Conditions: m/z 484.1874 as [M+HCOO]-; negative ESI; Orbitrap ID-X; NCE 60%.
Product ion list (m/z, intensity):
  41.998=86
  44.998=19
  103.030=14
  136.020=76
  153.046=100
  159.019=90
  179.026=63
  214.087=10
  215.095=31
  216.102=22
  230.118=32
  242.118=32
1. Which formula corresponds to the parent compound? C24H26FN3O4
2. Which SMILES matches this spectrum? CC1c2cc3c(cc2C2(CCCC2)CN1C(=O)Nc1ccc(F)c(C(N)=O)c1)OCCO3
